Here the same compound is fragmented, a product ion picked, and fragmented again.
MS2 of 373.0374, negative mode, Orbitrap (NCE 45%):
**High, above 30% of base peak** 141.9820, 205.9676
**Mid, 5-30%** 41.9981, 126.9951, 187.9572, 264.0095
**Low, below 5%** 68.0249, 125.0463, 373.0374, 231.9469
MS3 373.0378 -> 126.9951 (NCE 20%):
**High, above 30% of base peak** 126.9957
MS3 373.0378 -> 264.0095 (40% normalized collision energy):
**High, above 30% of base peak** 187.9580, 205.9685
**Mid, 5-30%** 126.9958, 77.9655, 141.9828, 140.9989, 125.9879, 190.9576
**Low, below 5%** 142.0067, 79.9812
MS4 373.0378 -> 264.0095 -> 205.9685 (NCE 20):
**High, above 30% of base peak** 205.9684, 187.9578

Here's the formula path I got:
C13H14ClN4O5S- -(C7H10N4O4S)-> C6H4ClO-
C13H14ClN4O5S- -(C4H3N3O)-> C9H11ClNO4S- -(C3H6O)-> C6H5ClNO3S-
adduct: [M-H]-
formula: C13H15ClN4O5S
smiles: COCCOc1ccc(Cl)cc1S(=O)(=O)NC(=O)Cn1cncn1
